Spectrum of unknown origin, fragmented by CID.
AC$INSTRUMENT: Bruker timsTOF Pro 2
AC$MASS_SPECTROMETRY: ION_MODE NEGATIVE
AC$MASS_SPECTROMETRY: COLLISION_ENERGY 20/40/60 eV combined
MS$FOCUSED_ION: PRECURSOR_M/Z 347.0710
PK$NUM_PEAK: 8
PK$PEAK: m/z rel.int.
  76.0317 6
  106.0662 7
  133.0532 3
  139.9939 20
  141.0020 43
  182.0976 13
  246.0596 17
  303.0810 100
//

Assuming [M-H]-, subtracting the adduct gives 347.0710 + 1.0073 = 348.0783 Da for the neutral.
Formula: C16H16N2O5S, +0.8 ppm, RDBE 10 (one of 113 candidates at 10 ppm).
Peak-by-peak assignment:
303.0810 C15H15N2O3S-, loss of carbon dioxide (CO2)
246.0596 C13H12NO2S-, loss of C3H3NO3
141.0020 C6H5O2S-, loss of C10H10N2O3
139.9939 C6H4O2S-, loss of C10H11N2O3
106.0662 C7H8N-, loss of C9H7NO5S
Product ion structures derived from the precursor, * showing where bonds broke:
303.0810 *Cc1cccc(NS(=O)(=O)c2ccc(C(=O)NC)cc2)c1
246.0596 *Cc1cccc(NS(=O)(=O)c2ccc(*)cc2)c1
141.0020 *c1ccc(S(*)(=O)=O)cc1
139.9939 *c1ccc(S(*)(=O)=O)cc1
Annotation: c1(C(=O)NC)ccc(S(=O)(=O)Nc2cccc(CC(=O)O)c2)cc1, C16H16N2O5S
